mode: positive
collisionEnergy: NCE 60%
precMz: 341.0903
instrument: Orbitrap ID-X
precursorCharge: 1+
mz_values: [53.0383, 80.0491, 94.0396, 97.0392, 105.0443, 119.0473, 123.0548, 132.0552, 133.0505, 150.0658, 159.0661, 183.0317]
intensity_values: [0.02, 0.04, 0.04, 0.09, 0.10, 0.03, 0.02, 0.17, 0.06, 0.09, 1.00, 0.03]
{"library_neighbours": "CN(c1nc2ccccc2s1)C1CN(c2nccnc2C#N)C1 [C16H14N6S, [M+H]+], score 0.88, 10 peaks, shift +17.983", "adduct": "[M+H]+", "neutral_mass": "340.0839", "candidate_formulas": "C11H18FN2O7P (-1.6 ppm), C16H13ClN6O (-2.7 ppm), C12H21Cl2F3O3 (+3.1 ppm); 53 CHNOPSFCl formulas within 5 ppm", "formula": "C16H13ClN6O", "precursor_ion": "C16H14ClN6O+", "fragments": "159.0661 C8H7N4+; 133.0505 C6H5N4+; 132.0552 C7H6N3+; 105.0443 C6H5N2+; 94.0396 C4H4N3+", "smiles": "CN(c1nc2cc(Cl)ccc2o1)C1CN(c2nccnc2C#N)C1"}
